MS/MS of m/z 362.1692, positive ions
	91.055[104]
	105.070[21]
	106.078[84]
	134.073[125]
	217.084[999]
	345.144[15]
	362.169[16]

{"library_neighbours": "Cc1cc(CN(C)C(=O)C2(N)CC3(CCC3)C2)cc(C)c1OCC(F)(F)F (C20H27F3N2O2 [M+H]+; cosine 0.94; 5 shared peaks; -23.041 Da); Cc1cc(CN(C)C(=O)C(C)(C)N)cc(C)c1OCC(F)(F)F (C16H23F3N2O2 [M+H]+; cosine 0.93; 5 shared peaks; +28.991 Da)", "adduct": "[M+H]+", "neutral_mass": "361.1613", "formula": "C16H22F3N3O3", "precursor_ion": "C16H23F3N3O3+", "fragments": "217.084 C11H12F3O+, 91.055 C7H7+", "diagnostic_ions": "91.055 = benzyl/tropylium", "smiles": "Cc1cc(CN(C)C(C)C(=O)NC(N)=O)cc(C)c1OCC(F)(F)F", "instrument": "Bruker timsTOF Pro 2", "collision_energy": "stepped 20/40/60 eV", "ccs": "181.9"}
